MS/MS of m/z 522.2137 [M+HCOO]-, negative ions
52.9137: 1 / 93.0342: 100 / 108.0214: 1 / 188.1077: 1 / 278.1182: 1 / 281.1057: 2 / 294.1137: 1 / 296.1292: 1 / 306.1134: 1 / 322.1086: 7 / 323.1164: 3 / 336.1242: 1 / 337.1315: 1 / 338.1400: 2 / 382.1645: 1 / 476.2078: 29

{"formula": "C28H31NO6", "precursor_ion": "C29H32NO8-", "rdbe": "14", "smiles": "COc1ccc(C2C(C(=O)OCCOc3ccccc3)=C(C)NC3=C2C(=O)CC(C)(C)C3)cc1O", "instrument": "Orbitrap ID-X", "collision_energy": "merged NCE 15/20/60"}
